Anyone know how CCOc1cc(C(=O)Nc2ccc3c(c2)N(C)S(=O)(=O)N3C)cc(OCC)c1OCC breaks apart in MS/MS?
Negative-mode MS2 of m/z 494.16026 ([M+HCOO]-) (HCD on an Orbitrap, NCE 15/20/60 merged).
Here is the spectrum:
S (above 30% of base peak) | 384.19202; 326.11355; 448.15432
M (5-30%) | 297.07447; 151.03921; 340.12928
W (below 5%) | 325.10588; 172.05086
